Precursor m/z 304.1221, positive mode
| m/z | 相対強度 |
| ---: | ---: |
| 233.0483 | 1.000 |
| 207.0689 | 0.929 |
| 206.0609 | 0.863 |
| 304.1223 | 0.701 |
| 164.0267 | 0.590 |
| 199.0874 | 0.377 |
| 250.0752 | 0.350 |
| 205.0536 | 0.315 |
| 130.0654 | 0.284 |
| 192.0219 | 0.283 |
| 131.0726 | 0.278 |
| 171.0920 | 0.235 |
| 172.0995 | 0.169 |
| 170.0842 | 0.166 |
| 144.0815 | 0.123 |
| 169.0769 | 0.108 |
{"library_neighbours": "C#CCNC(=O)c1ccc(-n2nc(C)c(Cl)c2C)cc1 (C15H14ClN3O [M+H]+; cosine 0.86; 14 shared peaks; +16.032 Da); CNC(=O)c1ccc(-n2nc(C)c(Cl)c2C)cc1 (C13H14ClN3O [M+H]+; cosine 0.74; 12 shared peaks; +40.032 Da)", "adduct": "[M+H]+", "candidate_formulas": "C16H18ClN3O (+3.2 ppm), C9H20F2N3O4P (-3.7 ppm), C9H21NO10 (-5.7 ppm), C17H13N5O (+9.3 ppm); 35 CHNOPSFCl formulas within 10 ppm", "formula": "C16H18ClN3O", "fragments": "233.0483 C12H10ClN2O+; 207.0689 C11H12ClN2+; 199.0874 C12H11N2O+", "smiles": "Cc1nn(-c2ccc(C(=O)NCC3CC3)cc2)c(C)c1Cl", "instrument": "Bruker timsTOF Pro 2", "collision_energy": "40 eV", "ccs": "182.0"}
